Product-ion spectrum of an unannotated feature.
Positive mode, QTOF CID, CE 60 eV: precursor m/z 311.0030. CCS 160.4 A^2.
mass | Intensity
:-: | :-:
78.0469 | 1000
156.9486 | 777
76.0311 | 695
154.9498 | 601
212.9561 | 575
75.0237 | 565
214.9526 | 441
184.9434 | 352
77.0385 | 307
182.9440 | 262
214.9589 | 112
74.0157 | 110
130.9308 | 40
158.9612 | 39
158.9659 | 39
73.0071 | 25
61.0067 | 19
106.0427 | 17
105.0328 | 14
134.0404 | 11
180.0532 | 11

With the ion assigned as [M+H]+, the free molecule has mass 311.0030 - 1.0073 = 309.9957.
Allowing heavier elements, C12H11BrN2O3 fits at +1.4 ppm (RDBE 8).
The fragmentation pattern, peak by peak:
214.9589 C7H6BrNO2+, loss of C5H6NO
212.9561 C8H6BrO2+, loss of C4H6N2O
182.9440 C7H4BrO+, loss of C5H8N2O2
154.9498 C6H4Br+, loss of C6H8N2O3
78.0469 C6H6+, loss of C6H6BrN2O3
77.0385 C6H5+, loss of C6H7BrN2O3; phenyl
76.0311 C6H4+, loss of C6H8BrN2O3
75.0237 C6H3+, loss of C6H9BrN2O3
74.0157 C6H2+, loss of C6H10BrN2O3
Matched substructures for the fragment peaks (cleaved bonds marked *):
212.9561 *Cc1cc(Br)c2c(c1)OCO2
This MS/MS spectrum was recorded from C#CCNC(=O)NCc1cc(Br)c2c(c1)OCO2, which has the formula C12H11BrN2O3.
